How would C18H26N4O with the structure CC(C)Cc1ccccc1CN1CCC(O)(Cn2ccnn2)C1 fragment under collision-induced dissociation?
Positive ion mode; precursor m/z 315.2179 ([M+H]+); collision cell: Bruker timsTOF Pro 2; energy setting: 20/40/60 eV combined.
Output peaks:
Peak m/z:
77.0393, 79.0547, 91.0548, 103.0547, 105.0702, 119.0861, 147.1175, 315.2184
RA:
6, 5, 2, 5, 100, 7, 18, 63
label:
C6H5+, C6H7+, C7H7+, C8H7+, C8H9+, C9H11+, C11H15+, C18H27N4O+
Collision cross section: 176.5
